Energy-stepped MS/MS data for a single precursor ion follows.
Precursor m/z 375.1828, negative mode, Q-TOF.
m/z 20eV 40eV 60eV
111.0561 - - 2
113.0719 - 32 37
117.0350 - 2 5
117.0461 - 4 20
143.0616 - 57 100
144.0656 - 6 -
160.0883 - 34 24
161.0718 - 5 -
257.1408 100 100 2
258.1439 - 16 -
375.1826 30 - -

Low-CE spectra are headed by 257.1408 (C14H17N4O-); high-CE spectra are headed by 143.0616 (C9H7N2-).
- Ion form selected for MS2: [M-H]-
- What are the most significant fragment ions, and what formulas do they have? 257.1408 C14H17N4O-; 160.0883 C9H10N3-; 143.0616 C9H7N2-; 117.0461 C7H5N2-; 113.0719 C5H9N2O-
- Provide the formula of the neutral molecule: C22H24N4O2
- Annotated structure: c12ccccc1nc(C(C)NC(=O)C1CCCN1C(=O)Cc1ccccc1)[nH]2
